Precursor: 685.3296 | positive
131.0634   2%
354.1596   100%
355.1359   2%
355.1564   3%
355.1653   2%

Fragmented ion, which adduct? [2M+Na]+. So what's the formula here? C18H22FN3O2. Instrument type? Bruker timsTOF Pro 2. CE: 60 eV. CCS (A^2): 255.7.
